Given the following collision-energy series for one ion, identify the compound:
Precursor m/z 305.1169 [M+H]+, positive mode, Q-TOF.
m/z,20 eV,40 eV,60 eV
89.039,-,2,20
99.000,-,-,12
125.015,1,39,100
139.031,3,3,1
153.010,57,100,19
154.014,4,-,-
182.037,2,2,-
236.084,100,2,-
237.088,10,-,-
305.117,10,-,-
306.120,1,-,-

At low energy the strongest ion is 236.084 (C13H15ClNO+), but at high energy 125.015 (C7H6Cl+) outgrows it.
Interpreted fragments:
236.084 C13H15ClNO+, 153.010 C8H6ClO+, 125.015 C7H6Cl+, 89.039 C7H5+
Provide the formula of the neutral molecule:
C15H17ClN4O
Structure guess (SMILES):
c1cnnn1C1CCN(C(=O)c2cc(C)cc(Cl)c2)CC1
